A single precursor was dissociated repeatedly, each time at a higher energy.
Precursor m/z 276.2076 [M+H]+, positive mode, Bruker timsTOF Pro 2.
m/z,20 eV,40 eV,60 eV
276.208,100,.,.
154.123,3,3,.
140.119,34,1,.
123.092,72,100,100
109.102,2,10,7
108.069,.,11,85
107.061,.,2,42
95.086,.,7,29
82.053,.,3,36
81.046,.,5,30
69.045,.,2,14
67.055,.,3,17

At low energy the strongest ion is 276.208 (C16H26N3O+), but at high energy 123.092 (C7H11N2+) outgrows it.
fragments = 140.119 C7H14N3+, 123.092 C7H11N2+, 109.102 C8H13+, 108.069 C6H8N2+, 107.061 C6H7N2+, 95.086 C7H11+, 82.053 C4H6N2+, 81.046 C4H5N2+
formula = C16H25N3O
smiles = CC(C)C(NC(=O)CC1CC2CCC1C2)c1ncc[nH]1
